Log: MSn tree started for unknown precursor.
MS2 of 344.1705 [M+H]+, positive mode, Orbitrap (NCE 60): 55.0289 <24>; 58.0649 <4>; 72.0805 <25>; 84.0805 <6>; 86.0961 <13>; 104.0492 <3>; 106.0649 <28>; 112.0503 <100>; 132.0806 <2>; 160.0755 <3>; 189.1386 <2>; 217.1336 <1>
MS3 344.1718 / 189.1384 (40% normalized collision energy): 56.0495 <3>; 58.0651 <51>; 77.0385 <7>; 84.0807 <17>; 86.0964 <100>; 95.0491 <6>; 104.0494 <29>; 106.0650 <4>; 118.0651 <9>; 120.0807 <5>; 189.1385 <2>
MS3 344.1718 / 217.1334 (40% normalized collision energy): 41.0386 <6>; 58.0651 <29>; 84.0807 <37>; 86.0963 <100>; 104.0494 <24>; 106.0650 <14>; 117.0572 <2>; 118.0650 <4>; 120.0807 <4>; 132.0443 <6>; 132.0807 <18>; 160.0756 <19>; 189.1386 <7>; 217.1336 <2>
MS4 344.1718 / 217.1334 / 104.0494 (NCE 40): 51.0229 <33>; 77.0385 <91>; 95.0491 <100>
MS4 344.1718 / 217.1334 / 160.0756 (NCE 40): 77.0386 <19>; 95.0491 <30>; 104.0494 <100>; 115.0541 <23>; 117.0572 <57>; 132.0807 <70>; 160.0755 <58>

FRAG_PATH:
C17H22N5O3+, minus C5H5N3O3 gives C12H17N2+
C17H22N5O3+, minus C4H5N3O2 gives C13H17N2O+, minus C6H11NO gives C7H6N+
C17H22N5O3+, minus C4H5N3O2 gives C13H17N2O+, minus C3H7N gives C10H10NO+
1. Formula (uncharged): C17H21N5O3
2. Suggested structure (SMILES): CCN(C(=O)Cn1ncn(C)c1=O)C1CCN(c2ccccc2)C1=O
